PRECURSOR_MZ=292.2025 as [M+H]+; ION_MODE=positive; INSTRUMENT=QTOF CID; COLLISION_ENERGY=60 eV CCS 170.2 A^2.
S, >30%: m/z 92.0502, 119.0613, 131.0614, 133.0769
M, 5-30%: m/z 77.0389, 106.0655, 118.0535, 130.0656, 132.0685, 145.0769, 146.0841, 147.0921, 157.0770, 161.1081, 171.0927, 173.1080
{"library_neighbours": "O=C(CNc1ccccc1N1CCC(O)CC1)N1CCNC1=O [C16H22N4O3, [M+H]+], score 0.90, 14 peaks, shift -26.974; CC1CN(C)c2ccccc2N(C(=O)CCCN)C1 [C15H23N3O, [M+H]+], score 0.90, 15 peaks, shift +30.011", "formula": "C16H25N3O2", "fragments": "147.0921 C9H11N2+; 146.0841 C9H10N2+; 145.0769 C9H9N2+; 133.0769 C8H9N2+; 132.0685 C8H8N2+; 131.0614 C8H7N2+; 119.0613 C7H7N2+; 92.0502 C6H6N+", "rdbe": "6", "smiles": "CCCNC(=O)CNc1ccccc1N1CCC(O)CC1", "name": "2-{[2-(4-hydroxypiperidin-1-yl)phenyl]amino}-N-propylacetamide"}
